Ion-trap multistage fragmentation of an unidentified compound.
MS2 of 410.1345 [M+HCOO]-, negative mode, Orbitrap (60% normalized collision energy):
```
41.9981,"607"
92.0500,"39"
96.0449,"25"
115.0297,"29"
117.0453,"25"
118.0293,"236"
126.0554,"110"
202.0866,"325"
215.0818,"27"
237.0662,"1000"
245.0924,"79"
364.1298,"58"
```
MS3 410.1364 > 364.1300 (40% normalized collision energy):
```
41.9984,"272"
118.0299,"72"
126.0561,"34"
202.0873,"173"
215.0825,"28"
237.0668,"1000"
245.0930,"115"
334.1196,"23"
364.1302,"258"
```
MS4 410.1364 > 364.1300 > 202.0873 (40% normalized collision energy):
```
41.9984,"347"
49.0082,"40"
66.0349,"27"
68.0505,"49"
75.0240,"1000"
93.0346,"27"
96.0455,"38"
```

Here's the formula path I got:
C21H20N3O6- -(CH2O2)-> C20H18N3O4-
{"formula": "C20H19N3O4", "smiles": "O=C(NC(CO)C1CC1)c1ccc2c(=O)n(-c3ccccc3)c(=O)[nH]c2c1"}
